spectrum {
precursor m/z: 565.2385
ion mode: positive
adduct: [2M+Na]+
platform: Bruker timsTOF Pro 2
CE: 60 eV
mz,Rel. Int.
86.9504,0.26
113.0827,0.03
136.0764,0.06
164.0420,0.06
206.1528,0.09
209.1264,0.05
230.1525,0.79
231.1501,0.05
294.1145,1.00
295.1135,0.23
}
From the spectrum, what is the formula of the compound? C13H21NO3S
What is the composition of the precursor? C26H42N2NaO6S2+
Major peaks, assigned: 294.1145 C13H21NNaO3S+, 230.1525 C13H21NNaO+, 86.9504 NaO2S+
Rings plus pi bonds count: 4
Groups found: amide, sulfone
Deduced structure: CN(C(=O)CC1CC2CCC1C2)C1CS(=O)(=O)C1
